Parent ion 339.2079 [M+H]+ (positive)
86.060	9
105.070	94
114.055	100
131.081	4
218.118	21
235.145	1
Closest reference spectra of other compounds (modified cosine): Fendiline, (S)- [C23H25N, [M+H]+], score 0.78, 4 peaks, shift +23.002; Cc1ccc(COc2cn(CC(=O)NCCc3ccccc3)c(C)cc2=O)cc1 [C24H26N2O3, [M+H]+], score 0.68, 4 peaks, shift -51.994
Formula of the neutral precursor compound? C21H26N2O2
Annotated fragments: 218.118 C13H16NO2+, 114.055 C5H8NO2+, 105.070 C8H9+
What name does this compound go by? N,N'-bis(1-phenylethyl)pentanediamide
Proposed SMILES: CC(NC(=O)CCCC(=O)NC(C)c1ccccc1)c1ccccc1
MS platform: Orbitrap ID-X
Collision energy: NCE 30%
